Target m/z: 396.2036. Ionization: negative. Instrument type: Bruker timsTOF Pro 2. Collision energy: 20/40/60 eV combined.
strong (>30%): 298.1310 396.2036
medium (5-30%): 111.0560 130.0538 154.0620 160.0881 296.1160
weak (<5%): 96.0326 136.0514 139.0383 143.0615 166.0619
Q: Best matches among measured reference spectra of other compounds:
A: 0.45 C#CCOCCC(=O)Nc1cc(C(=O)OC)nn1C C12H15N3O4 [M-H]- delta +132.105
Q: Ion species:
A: [M-H]-
Q: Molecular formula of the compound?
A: C21H27N5O3
Q: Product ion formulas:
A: 298.1310 C15H16N5O2-; 160.0881 C9H10N3-; 154.0620 C6H8N3O2-
Q: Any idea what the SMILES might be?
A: C1CCOC(COc2c(C(=O)NCCc3ccc4cn[nH]c4c3)c(C)nn2C)C1
